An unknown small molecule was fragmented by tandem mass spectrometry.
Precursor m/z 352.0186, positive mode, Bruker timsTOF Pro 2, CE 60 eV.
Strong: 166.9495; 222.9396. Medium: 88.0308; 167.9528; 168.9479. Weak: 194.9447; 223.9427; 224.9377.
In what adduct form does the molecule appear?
[M+H]+
Identify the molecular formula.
C15H14BrNO4
Any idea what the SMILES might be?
CC1(C(=O)O)CCN(C(=O)c2cc3cccc(Br)c3o2)C1
Give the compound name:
1-(7-bromo-1-benzofuran-2-carbonyl)-3-methylpyrrolidine-3-carboxylic acid
